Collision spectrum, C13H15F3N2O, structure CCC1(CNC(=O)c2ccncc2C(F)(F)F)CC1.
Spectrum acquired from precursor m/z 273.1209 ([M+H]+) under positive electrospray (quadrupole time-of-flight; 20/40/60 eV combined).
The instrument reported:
101.0202 / 8, 128.0311 / 14, 143.0419 / 5, 147.0296 / 7, 148.0375 / 92, 163.0486 / 4, 191.0436 / 50, 273.1214 / 100
